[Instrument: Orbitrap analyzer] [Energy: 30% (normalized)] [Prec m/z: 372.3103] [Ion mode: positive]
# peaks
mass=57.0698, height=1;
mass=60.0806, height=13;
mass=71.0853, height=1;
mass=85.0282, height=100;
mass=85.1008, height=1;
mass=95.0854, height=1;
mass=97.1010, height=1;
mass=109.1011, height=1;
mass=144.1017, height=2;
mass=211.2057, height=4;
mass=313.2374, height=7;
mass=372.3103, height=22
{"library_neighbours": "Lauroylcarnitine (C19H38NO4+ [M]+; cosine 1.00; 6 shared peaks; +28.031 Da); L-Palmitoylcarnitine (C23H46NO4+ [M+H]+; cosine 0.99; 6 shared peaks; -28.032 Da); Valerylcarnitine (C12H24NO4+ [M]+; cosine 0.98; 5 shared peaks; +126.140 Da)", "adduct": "[M]+", "formula": "C21H42NO4+", "fragments": "313.2374 C18H33O4+; 85.0282 C4H5O2+; 60.0806 C3H10N+", "neutral_losses": "C3H9N (trimethylamine) to 313.2374", "diagnostic_ions": "85.0282 = acylcarnitine marker; 60.0806 = protonated trimethylamine", "class": "Quaternary ammonium salts", "np_class": "Fatty acids / Fatty esters", "name": "Tetradecanoylcarnitine", "smiles": "CCCCCCCCCCCCCC(=O)OC(CC(=O)O)C[N+](C)(C)C", "main_genus": "Homo"}
